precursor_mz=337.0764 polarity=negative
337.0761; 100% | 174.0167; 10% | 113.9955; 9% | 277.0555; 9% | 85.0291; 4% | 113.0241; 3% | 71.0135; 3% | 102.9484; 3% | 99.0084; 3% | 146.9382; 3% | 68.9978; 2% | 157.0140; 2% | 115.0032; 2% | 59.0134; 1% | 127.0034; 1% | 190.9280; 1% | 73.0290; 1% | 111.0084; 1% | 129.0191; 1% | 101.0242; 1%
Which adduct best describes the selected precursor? [M-H]-
Mass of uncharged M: 338.0849
Best-fit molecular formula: C12H18O11
Product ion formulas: 277.0555 C10H13O9-; 174.0167 C6H6O6-; 113.9955 C4H2O4-
Fingerprint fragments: 113.0241 = hexuronic-acid or hexose ring fragment
Record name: ascorbyl glucoside
Identify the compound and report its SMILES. O=C1OC(C(O)CO)C(O)=C1OC1OC(CO)C(O)C(O)C1O
Known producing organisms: Lycium barbarum
Instrument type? Orbitrap ID-X
CE: merged NCE 20/45/60
